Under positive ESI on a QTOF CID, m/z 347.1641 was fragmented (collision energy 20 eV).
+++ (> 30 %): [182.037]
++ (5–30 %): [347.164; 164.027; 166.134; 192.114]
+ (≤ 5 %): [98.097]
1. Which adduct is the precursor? [M+H]+
2. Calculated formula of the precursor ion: C18H24ClN4O+
3. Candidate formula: C18H23ClN4O
4. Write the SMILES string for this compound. CCNc1ccc(Cl)cc1C(=O)N1CCC(Cn2cccn2)CC1
